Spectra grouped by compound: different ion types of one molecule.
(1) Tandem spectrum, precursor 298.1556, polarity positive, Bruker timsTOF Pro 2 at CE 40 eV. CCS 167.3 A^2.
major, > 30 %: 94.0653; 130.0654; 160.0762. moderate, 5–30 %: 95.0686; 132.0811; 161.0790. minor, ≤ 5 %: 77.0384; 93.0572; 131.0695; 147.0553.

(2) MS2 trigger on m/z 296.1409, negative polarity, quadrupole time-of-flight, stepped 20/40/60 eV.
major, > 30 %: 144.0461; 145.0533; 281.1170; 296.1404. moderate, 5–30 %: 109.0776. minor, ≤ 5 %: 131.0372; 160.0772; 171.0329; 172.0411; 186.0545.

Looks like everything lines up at 297.1483 from 298.1556 as [M+H]+, 297.1482 from 296.1409 as [M-H]- neutral.
formula: C17H19N3O2
fragments: from the [M+H]+ precursor, 160.0762 C10H10NO+; 132.0811 C9H10N+; 130.0654 C9H8N+; 94.0653 C6H8N+; 93.0572 C6H7N+
name: 2-(4-methoxy-1H-indol-3-yl)-N-[2-(1H-pyrrol-2-yl)ethyl]acetamide
smiles: COc1cccc2[nH]cc(CC(=O)NCCc3ccc[nH]3)c12
